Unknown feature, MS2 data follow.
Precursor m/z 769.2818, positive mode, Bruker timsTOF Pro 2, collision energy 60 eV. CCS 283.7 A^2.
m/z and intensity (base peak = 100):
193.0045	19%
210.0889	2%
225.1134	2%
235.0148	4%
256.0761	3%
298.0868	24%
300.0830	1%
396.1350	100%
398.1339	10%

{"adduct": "[2M+Na]+", "formula": "C19H23N3O3S", "smiles": "Cc1cc(NC(=O)CSCC(=O)N2CCCC2c2ccccc2C)no1"}
